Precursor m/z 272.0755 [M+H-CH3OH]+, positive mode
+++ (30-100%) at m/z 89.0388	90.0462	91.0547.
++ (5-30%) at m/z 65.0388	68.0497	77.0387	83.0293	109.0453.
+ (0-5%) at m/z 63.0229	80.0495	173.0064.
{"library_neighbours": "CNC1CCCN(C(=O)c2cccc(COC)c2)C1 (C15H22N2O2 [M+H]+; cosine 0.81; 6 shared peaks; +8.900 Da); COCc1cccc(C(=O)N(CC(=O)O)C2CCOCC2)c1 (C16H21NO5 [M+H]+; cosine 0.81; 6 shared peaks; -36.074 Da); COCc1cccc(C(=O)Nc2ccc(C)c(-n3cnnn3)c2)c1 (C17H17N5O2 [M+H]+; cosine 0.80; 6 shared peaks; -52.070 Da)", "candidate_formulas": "C13H18FNO4S (+1.3 ppm), C11H20F3NOS2 (+2.0 ppm), C7H19FN5O3PS (+4.7 ppm), C9H18FNO9 (-7.0 ppm), C9H20ClFN3O3P (+9.7 ppm); 44 CHNOPSFCl formulas within 10 ppm", "formula": "C13H18FNO4S", "fragments": "91.0547 C7H7+, 90.0462 C7H6+, 89.0388 C7H5+, 83.0293 C5H4F+, 80.0495 C5H6N+, 77.0387 C6H5+, 68.0497 C4H6N+, 65.0388 C5H5+", "groups": "alcohol, methoxy, sulfonamide, benzene ring, pyrrolidine", "smiles": "COCc1cccc(S(=O)(=O)N2CC(F)CC2CO)c1", "instrument": "Bruker timsTOF Pro 2", "collision_energy": "60 eV", "ccs": "154.1"}
